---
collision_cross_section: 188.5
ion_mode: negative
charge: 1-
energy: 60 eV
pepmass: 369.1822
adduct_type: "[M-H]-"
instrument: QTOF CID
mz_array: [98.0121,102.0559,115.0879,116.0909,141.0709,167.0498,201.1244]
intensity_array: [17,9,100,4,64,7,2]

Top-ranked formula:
C21H26N2O4
Functional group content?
carboxylic acid; amide; benzene ring
Identify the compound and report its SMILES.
CC(CNC(=O)C(NC(=O)Cc1ccc2ccccc2c1)C(C)C)C(=O)O
